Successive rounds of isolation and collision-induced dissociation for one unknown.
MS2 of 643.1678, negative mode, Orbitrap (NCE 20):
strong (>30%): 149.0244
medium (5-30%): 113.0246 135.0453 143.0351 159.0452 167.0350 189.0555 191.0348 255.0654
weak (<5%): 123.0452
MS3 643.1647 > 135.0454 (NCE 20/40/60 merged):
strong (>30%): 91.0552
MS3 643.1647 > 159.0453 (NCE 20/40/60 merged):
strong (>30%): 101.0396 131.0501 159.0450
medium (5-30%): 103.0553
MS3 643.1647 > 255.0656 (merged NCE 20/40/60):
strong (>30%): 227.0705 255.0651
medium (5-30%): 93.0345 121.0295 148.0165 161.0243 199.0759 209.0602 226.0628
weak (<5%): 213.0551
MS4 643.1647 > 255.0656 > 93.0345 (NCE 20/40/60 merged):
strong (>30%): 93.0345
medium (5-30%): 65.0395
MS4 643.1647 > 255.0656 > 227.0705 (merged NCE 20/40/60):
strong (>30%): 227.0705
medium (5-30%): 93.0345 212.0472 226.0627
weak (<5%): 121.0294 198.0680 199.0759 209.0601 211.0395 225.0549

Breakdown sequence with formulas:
C31H31O15- -(C23H24O13)-> C8H7O2-
C31H31O15- -(C21H24O13)-> C10H7O2-
C31H31O15- -(C16H20O11)-> C15H11O4- -(C9H6O3)-> C6H5O-
C31H31O15- -(C16H20O11)-> C15H11O4- -(CO)-> C14H11O3-
Question: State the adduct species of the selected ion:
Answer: [M+HCOO]-
Question: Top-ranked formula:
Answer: C30H30O13
Question: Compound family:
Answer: Lipids and lipid-like molecules > Saccharolipids
Question: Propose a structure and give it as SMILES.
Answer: c1ccc(CC(=O)OC2C(OC(=O)CC3(O)C=CC(=O)C=C3)OC(COC(=O)CC3(O)C=CC(=O)C=C3)C(O)C2O)cc1
Question: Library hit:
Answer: Jacaglabroside b
Question: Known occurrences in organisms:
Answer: Jacaranda glabra
